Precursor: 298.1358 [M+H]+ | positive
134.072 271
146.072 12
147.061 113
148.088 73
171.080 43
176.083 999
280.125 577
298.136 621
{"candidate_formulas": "C17H16FN3O (+2.6 ppm), C9H23N5O2S2 (-2.7 ppm), C12H22F2NO3P (-6.8 ppm), C12H25ClNO3P (+8.3 ppm); 25 CHNOPSFCl formulas within 10 ppm", "formula": "C17H16FN3O", "fragments": "280.125 C17H15FN3+, 176.083 C9H10N3O+, 134.072 C7H8N3+", "neutral_losses": "H2O (water) to 280.125", "smiles": "Cc1ccnc(N2CC(O)CC2c2cccc(F)c2)c1C#N", "name": "2-[2-(3-fluorophenyl)-4-hydroxypyrrolidin-1-yl]-4-methylpyridine-3-carbonitrile", "instrument": "Bruker timsTOF Pro 2", "collision_energy": "20 eV", "ccs": "167.9"}
